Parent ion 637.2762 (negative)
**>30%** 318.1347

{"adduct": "[2M-H]-", "formula": "C17H21NO5", "instrument": "Bruker timsTOF Pro 2", "collision_energy": "20 eV", "ccs": "241.4"}
